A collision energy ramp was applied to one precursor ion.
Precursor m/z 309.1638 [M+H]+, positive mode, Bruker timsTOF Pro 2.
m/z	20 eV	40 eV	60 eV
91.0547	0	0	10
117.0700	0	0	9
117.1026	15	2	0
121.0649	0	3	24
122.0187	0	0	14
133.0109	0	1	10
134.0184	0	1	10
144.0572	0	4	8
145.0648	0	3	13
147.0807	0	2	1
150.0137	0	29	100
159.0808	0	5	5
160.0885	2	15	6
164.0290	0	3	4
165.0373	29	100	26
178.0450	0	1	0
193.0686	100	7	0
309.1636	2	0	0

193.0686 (C11H13OS+) is most intense at low collision energy but is overtaken by 150.0137 (C8H6OS+) at high collision energy.
Fragments: 193.0686 C11H13OS+; 165.0373 C9H9OS+; 160.0885 C11H12O+; 150.0137 C8H6OS+; 145.0648 C10H9O+; 134.0184 C8H6S+; 122.0187 C7H6S+; 121.0649 C8H9O+
Formula: C16H24N2O2S
Smiles: CCN(C)C(=O)CNC1CCCSc2ccc(OC)cc21
